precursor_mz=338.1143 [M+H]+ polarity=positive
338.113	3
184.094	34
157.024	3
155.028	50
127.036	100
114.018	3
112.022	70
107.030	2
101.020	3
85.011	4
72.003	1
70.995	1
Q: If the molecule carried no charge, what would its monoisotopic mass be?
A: 337.1060
Q: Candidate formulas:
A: C16H17F2N3OS (+2.9 ppm), C13H21FNO6P (-6.0 ppm), C19H16FN3S (+6.3 ppm), C23H15NO2 (-9.7 ppm); 71 CHNOPSFCl formulas within 10 ppm
Q: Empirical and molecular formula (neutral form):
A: C16H17F2N3OS
Q: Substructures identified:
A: urea, benzene ring, thiazole, aryl fluoride
Q: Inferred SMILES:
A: Cc1cnc(CNC(=O)N(Cc2ccc(F)cc2F)C2CC2)s1
Q: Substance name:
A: 1-cyclopropyl-1-[(2,4-difluorophenyl)methyl]-3-[(5-methyl-1,3-thiazol-2-yl)methyl]urea
Q: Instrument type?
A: Bruker timsTOF Pro 2
Q: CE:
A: stepped 20/40/60 eV
Q: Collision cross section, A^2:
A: 175.6
